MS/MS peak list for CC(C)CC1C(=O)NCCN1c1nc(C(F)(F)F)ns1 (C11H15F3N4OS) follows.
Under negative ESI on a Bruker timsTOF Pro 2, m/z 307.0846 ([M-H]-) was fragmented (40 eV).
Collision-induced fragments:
82.040 3
84.055 4
110.036 65
111.093 48
136.012 4
167.984 81
179.984 3
180.989 4
211.028 15
238.063 100
CCS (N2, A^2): 165.8
